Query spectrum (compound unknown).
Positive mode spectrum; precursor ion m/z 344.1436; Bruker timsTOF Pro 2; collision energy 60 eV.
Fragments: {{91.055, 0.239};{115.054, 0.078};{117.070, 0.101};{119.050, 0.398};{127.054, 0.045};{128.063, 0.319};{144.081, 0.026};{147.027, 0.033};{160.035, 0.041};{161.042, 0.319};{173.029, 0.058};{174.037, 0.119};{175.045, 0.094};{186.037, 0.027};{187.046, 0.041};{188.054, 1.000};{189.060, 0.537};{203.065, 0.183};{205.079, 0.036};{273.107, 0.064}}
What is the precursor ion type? [M+H]+
What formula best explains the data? C18H21N3O2S
SMILES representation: Cc1ncsc1-c1ccc(CNC(=O)C2(C)CCC(=O)NC2)cc1
